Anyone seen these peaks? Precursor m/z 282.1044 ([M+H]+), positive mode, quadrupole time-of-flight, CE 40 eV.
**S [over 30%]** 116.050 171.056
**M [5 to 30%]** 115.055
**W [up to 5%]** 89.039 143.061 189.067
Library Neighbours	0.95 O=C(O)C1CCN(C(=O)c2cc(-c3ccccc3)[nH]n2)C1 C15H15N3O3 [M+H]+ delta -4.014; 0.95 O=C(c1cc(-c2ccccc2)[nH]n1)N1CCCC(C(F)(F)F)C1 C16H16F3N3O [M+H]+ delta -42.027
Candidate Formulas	C16H12FN3O (+2.4 ppm), C9H20N3O3PS (+2.9 ppm), C11H18F2NO3P (-7.5 ppm), C9H9F2N9 (+7.9 ppm); 25 CHNOPSFCl formulas within 10 ppm
Formula	C16H12FN3O
Precursor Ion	C16H13FN3O+
Smiles	O=C(Nc1ccccc1F)c1cc(-c2ccccc2)[nH]n1
Name	N-(2-fluorophenyl)-5-phenyl-1H-pyrazole-3-carboxamide
